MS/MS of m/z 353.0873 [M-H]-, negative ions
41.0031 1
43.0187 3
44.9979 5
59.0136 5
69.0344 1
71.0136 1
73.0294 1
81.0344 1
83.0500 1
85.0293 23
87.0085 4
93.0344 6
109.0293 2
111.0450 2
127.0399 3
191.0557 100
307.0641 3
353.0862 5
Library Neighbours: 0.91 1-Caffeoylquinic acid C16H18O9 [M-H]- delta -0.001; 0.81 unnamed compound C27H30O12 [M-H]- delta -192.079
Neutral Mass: 354.0951
Formula: C16H18O9
Precursor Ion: C16H17O9-
Class: Organic oxygen compounds > Organooxygen compounds > Alcohols and polyols
Groups: carboxylic acid; ester; phenol; alcohol; benzene ring
Smiles: O=C(C=Cc1ccc(O)c(O)c1)OC1CC(O)(C(=O)O)CC(O)C1O
Reported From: Malus pumila, Malus domestica and 420 more
Instrument: Orbitrap ID-X, MSn scans merged into one pseudo-MS2
Collision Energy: stepped or merged NCE 15/20/40/60
